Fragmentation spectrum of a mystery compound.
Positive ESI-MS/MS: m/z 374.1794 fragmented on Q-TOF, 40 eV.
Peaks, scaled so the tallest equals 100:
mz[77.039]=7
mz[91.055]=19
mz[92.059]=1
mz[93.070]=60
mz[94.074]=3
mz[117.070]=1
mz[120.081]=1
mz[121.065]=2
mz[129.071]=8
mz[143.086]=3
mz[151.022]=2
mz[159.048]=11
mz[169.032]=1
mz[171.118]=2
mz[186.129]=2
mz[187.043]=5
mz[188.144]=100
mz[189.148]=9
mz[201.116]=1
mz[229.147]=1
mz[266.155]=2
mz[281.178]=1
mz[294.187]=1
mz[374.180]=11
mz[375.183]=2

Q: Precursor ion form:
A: [M+H]+
Q: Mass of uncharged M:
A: 373.1712
Q: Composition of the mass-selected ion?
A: C21H28NO3S+
Q: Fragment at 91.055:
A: C7H7+
Q: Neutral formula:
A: C21H27NO3S
Q: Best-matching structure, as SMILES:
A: O=C(C1CC12CCS(=O)(=O)CC2)N1CC(c2ccccc2)C2(CCC2)C1
